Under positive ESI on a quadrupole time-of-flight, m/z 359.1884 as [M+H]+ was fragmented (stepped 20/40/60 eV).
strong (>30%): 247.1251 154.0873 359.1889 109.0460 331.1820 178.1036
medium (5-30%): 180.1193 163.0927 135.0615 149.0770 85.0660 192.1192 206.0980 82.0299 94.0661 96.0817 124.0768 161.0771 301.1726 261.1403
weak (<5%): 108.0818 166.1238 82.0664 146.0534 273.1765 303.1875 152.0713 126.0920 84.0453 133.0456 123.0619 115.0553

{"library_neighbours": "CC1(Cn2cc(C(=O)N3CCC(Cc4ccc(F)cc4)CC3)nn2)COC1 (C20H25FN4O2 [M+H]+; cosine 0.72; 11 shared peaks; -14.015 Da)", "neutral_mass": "358.1805", "formula": "C19H23FN4O2", "diagnostic_ions": "109.0460 = fluorobenzyl", "rdbe": "10", "groups": "amide, benzene ring, pyrrolidine, aryl fluoride", "smiles": "CC1(Cn2cc(C(=O)N3CCC(Cc4ccc(F)cc4)C3)nn2)COC1", "name": "4-{3-[(4-fluorophenyl)methyl]pyrrolidine-1-carbonyl}-1-[(3-methyloxetan-3-yl)methyl]-1H-1,2,3-triazole"}
